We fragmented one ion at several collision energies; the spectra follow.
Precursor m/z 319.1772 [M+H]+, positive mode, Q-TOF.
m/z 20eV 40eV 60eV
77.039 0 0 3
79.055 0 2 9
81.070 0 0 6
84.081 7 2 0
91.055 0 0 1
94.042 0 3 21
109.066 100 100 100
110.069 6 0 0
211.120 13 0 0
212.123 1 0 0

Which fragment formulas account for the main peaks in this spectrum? 211.120 C9H15N4O2+; 109.066 C7H9O+; 94.042 C4H4N3+. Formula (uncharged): C16H22N4O3. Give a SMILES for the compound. CCc1ccc(CN2CCC(n3cc(C(=O)OC)nn3)CC2)o1.
